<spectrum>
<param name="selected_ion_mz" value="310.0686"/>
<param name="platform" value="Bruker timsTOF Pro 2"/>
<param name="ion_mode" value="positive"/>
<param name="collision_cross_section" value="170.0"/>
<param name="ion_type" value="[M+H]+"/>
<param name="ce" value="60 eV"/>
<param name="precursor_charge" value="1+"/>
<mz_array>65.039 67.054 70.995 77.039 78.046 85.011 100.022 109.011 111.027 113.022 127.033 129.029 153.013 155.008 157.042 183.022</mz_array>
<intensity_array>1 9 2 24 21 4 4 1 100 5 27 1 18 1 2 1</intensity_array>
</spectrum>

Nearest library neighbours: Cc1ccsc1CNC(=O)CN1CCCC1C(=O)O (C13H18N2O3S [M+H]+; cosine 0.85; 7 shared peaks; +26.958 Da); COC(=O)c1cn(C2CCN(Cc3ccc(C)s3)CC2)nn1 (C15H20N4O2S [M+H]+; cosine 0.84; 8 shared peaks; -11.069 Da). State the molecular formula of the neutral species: C13H15N3O2S2. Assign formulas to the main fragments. 153.013 C6H5N2OS+; 127.033 C5H7N2S+; 111.027 C6H7S+. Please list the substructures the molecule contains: urea, thiophene, thiazole. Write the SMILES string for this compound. Cc1ccc(CNC(=O)Nc2nc3c(s2)COCC3)s1.
